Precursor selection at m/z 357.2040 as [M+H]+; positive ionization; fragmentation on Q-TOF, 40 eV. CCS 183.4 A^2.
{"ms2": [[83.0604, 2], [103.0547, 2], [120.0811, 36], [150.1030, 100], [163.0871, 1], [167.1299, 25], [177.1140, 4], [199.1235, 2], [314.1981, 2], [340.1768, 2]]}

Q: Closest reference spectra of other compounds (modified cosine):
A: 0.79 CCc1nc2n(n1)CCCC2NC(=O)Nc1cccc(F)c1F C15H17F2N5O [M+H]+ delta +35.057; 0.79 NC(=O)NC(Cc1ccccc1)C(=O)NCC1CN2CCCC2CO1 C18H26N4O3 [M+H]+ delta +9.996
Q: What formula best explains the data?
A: C18H24N6O2
Q: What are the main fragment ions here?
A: 167.1299 C8H15N4+; 150.1030 C8H12N3+; 120.0811 C8H10N+
Q: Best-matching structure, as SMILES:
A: C1CC(NC(=O)C(Cc2ccccc2)NC(N)=O)c2nc(CC)nn2C1
